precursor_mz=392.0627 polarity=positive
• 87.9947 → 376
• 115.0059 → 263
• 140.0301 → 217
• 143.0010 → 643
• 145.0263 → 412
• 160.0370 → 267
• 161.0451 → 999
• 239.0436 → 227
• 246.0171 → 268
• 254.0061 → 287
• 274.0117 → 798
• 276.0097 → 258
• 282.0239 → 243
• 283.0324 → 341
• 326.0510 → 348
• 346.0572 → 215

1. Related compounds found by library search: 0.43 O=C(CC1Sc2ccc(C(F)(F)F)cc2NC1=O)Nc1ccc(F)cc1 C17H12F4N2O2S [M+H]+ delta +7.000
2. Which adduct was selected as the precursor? [M+H]+
3. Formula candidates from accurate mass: C15H13ClF3N3O4 (+1.9 ppm), C10H12F2N9O2PS (+3.6 ppm), C10H19ClF5N3OS2 (-6.1 ppm), C12H22ClNO7S2 (+7.2 ppm); 190 CHNOPSFCl formulas within 10 ppm
4. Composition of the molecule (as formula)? C15H13ClF3N3O4
5. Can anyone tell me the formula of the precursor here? C15H14ClF3N3O4+
6. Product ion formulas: 346.0572 C14H12ClF3N3O2+; 282.0239 C12H7ClF2N3O+; 145.0263 C7H4F3+; 143.0010 C5H4ClN2O+
7. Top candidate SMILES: CC(O)(CNc1cnn(-c2cccc(C(F)(F)F)c2)c(=O)c1Cl)C(=O)O
8. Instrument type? Bruker timsTOF Pro 2
9. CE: 60 eV
10. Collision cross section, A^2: 186.2
